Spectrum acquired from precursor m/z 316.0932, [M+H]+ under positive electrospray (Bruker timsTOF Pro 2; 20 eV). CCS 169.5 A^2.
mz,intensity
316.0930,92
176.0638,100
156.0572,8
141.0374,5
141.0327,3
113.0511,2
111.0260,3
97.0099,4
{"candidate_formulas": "C13H15F2N3O2S (+2.0 ppm), C10H22ClN3O2S2 (+5.5 ppm), C19H13N3S (+9.2 ppm); 52 CHNOPSFCl formulas within 10 ppm", "formula": "C13H15F2N3O2S", "fragments": "176.0638 C6H8F2N3O+; 156.0572 C6H7FN3O+; 141.0374 C7H9OS+", "groups": "amide; alcohol; thiophene; pyrazole", "smiles": "O=C(NC(CCO)c1cccs1)c1ccnn1CC(F)F"}
